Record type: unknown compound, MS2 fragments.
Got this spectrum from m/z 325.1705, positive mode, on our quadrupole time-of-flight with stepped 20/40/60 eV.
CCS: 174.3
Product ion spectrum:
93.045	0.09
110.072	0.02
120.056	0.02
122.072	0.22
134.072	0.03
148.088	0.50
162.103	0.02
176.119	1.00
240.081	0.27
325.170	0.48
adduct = [M+H]+
neutral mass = 324.1620
precursor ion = C15H25N4O2S+
fragments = 240.081 C10H14N3O2S+, 176.119 C10H14N3+, 148.088 C8H10N3+, 122.072 C6H8N3+, 93.045 C5H5N2+
formula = C15H24N4O2S
rdbe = 6
groups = aniline nitrogen, sulfonamide, piperidine, pyrimidine
name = N-cyclopentyl-1-(5-methylpyrimidin-2-yl)piperidine-3-sulfonamide
smiles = Cc1cnc(N2CCCC(S(=O)(=O)NC3CCCC3)C2)nc1
